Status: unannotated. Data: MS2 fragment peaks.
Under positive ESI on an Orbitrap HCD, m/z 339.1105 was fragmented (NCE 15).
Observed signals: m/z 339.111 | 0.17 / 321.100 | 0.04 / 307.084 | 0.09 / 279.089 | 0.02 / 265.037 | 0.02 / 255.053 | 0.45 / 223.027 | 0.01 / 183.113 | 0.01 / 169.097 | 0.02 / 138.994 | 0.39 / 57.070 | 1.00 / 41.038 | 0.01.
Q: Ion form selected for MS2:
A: [M+H]+
Q: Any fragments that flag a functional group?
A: 57.070 = butyl cation
Q: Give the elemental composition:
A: C16H19ClN2O4
Q: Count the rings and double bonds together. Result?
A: 8
Q: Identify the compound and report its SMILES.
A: COC(=O)C1=NN(C(=O)c2cccc(Cl)c2)C(O)(C(C)(C)C)C1
